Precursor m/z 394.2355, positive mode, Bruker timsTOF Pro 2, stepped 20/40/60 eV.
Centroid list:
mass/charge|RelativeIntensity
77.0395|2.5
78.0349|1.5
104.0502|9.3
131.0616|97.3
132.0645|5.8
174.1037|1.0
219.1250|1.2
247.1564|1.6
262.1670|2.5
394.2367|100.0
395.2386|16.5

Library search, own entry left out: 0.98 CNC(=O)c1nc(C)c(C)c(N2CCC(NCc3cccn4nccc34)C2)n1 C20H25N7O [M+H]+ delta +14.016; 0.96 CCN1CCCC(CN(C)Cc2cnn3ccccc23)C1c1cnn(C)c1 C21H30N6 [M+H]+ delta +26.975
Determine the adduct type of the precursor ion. [M+H]+
What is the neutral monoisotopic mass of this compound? 393.2277
Molecular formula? C21H27N7O
For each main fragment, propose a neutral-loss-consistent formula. 131.0616 C8H7N2+
How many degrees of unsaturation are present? 12
Elucidated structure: Cc1nc(C(=O)N(C)C)nc(N2CCC(NCc3cccn4nccc34)C2)c1C
